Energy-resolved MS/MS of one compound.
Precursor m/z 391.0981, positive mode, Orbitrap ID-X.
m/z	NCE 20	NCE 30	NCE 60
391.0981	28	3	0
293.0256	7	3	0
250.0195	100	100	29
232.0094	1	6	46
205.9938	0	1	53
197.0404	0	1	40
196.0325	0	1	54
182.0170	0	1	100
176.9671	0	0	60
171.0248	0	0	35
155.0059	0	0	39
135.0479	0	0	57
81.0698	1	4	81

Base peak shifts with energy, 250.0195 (C10H11Cl2FNO+) first, then 182.0170 (C9H6ClFN+) at the top of the ramp.
1. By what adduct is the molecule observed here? [M+H]+
2. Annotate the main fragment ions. 250.0195 C10H11Cl2FNO+, 232.0094 C10H9Cl2FN+, 205.9938 C8H7Cl2FN+, 196.0325 C10H8ClFN+, 182.0170 C9H6ClFN+, 176.9671 C7H4Cl2F+, 155.0059 C8H5ClF+, 81.0698 C6H9+
3. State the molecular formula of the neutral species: C17H21Cl2FN2O3
4. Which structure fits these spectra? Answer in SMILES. O=C(NC1CCC(O)CC1)N1CCOC(c2cc(F)c(Cl)cc2Cl)C1
